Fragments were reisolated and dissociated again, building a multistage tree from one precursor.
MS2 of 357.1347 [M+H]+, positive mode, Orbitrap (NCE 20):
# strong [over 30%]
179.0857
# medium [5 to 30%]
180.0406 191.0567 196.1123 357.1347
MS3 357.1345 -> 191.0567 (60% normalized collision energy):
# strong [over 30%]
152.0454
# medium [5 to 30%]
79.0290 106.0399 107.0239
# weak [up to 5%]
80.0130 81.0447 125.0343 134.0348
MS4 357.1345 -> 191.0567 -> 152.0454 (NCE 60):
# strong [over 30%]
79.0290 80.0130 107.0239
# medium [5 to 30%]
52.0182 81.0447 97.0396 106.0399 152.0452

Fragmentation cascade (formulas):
C21H17N4O2+ -(C13H10)-> C8H7N4O2+ -(C2HN)-> C6H6N3O2+
Which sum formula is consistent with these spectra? C21H16N4O2. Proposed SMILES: O=C(c1ccc2[nH]c(=O)[nH]c2n1)N1Cc2ccccc2-c2ccccc2C1.
